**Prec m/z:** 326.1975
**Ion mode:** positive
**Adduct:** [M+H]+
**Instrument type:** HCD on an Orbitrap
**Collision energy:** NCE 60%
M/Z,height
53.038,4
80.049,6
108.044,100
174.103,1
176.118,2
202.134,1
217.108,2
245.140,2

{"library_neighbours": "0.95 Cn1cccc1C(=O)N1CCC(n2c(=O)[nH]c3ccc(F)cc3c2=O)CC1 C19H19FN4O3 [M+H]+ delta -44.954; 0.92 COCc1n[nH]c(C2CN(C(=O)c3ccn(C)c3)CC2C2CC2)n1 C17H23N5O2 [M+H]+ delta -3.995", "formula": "C18H23N5O", "precursor_ion": "C18H24N5O+", "smiles": "Cn1cccc1C(=O)N1CCN(c2cc3c(nn2)CCCC3)CC1"}
